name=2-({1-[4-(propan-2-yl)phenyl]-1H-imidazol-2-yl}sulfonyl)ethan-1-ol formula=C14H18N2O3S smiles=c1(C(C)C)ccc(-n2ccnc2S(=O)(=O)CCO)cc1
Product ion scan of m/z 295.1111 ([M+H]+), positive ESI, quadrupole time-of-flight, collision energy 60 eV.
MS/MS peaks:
strong (>30%): 171.0919
medium (5-30%): 156.0687 144.0806 144.0682 132.0447 130.0650 117.0706 117.0569 116.0496 104.0496 91.0545 77.0389
Collision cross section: 166.1
